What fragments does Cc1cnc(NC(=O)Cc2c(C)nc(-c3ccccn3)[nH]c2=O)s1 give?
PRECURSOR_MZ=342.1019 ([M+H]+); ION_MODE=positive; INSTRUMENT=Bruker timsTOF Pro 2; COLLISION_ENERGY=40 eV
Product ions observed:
200.082: 100, 96.045: 43, 228.077: 11, 105.045: 6, 115.033: 5, 157.076: 3
